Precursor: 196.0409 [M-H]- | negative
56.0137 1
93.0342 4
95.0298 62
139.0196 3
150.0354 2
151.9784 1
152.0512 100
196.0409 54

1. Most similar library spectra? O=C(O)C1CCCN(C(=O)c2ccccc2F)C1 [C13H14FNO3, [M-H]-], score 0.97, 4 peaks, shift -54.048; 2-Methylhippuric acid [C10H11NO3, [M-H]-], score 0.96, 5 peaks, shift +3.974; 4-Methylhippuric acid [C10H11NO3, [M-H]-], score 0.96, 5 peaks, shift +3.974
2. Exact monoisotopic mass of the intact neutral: 197.0488
3. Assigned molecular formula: C9H8FNO3
4. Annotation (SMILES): O=C(O)CNC(=O)c1ccc(F)cc1
5. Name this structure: p-Fluorohippuric acid
6. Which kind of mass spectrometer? Orbitrap ID-X
7. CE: 20% (normalized)
